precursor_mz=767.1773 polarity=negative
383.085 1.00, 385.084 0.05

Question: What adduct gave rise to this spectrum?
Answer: [2M-H]-
Question: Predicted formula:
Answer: C15H20N4O4S2
Question: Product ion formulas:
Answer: 383.085 C15H19N4O4S2-
Question: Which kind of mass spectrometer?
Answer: Bruker timsTOF Pro 2
Question: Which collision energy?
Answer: 40 eV
Question: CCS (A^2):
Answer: 255.9
